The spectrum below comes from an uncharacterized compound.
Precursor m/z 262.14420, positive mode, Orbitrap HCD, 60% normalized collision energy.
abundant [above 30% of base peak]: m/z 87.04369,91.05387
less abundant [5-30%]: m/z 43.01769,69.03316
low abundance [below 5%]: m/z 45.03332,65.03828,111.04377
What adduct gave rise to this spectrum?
[M+H]+
Which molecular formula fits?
C15H19NO3
Annotated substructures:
amide, benzene ring
Connectivity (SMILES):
c1(CNC(=O)C2(C3(C)OCCO3)CC2)ccccc1
